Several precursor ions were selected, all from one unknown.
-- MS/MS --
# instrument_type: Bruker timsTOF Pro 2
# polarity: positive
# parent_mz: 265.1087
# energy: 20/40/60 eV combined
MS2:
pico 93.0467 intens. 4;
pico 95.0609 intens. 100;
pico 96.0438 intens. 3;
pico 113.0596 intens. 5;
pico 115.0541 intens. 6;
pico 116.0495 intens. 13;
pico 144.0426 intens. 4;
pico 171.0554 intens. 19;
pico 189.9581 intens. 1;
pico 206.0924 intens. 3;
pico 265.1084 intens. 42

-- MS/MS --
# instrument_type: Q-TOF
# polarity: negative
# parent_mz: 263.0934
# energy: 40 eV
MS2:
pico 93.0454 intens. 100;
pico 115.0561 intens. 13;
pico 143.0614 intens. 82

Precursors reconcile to 264.1014 from 265.1087 as [M+H]+; 264.1007 from 263.0934 as [M-H]-.
Q: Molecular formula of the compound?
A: C15H12N4O
Q: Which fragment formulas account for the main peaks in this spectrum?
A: from the [M-H]- precursor, 143.0614 C9H7N2-; 93.0454 C5H5N2-
Q: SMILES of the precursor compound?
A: c1ccccc1-c1n[nH]cc1C(=O)Nc1ccncc1
